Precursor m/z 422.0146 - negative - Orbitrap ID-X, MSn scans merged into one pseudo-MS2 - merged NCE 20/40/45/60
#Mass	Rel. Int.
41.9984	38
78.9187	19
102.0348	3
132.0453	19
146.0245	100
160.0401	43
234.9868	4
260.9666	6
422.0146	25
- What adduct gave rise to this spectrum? [M-H]-
- Best-fit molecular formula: C20H14BrN3O3
- Main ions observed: 160.0401 C9H6NO2-, 146.0245 C8H4NO2-, 41.9984 CNO-
- What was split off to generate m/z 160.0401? C11H7BrN2O
- List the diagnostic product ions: 78.9187 = bromide, 41.9984 = cyanate
- Best-matching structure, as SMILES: Cc1cc(NC(=O)CN2C(=O)c3ccccc3C2=O)c2cc(Br)ccc2n1
